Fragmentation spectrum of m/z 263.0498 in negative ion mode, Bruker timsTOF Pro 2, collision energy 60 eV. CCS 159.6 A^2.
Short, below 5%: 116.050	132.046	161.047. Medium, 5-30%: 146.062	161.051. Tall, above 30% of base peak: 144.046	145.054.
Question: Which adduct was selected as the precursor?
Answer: [M-H]-
Question: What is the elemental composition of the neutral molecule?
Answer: C12H12N2O3S
Question: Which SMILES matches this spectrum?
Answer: C#CCNS(=O)(=O)c1ccc2c(c1)CCC(=O)N2
